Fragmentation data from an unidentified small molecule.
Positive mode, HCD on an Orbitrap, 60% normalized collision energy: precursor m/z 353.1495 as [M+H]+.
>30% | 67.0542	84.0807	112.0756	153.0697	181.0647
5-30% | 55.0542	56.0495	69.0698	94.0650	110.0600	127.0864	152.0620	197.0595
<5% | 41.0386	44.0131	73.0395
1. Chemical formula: C20H20N2O4
2. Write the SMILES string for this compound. NC(=O)C1CCN(C(=O)c2ccccc2-c2ccccc2C(=O)O)CC1
